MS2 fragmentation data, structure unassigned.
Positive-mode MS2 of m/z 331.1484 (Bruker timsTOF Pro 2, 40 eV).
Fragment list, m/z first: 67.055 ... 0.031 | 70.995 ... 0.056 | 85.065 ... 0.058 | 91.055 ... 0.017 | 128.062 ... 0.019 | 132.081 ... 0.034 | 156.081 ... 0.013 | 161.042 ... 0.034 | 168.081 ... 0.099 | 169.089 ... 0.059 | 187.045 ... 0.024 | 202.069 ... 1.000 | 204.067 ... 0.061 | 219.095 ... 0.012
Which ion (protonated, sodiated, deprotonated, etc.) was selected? [M+H]+. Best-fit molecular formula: C18H22N2O2S. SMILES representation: O=C(NCc1csc(CCc2ccccc2)n1)C1CCCOC1.
